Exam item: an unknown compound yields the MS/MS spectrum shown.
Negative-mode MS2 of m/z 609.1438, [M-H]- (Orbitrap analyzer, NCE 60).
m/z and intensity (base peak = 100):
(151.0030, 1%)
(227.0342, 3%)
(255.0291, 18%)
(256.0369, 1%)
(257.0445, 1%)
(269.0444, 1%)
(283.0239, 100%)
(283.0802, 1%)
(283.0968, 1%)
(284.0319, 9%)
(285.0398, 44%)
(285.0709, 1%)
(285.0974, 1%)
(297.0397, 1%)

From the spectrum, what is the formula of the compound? C27H30O16
What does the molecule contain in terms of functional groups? phenol; alcohol; glycoside; benzene ring
SMILES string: O=c1c(OC2OC(CO)C(O)C(O)C2O)c(-c2ccc(O)cc2)oc2cc(OC3OC(CO)C(O)C(O)C3O)cc(O)c12
Taxonomic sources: Vicia faba, Trigonella foenum-graecum, Wisteria floribunda and others
